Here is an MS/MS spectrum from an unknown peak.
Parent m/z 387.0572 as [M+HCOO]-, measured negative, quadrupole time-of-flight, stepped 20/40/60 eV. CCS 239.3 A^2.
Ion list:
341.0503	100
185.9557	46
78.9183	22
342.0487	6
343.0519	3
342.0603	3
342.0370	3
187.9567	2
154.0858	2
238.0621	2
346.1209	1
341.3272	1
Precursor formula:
C15H20BrN2O5-
What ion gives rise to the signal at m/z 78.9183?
Br-
What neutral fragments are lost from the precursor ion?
CH2O2 (formic acid from the adduct) to 341.0503
Key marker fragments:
78.9183 = bromide
Best-fit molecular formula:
C14H19BrN2O3
Structural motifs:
amide; alcohol; pyridine; aryl bromide
Inferred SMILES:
c1c(C(=O)NC2CCC(CO)CC2)c(Br)cn(C)c1=O
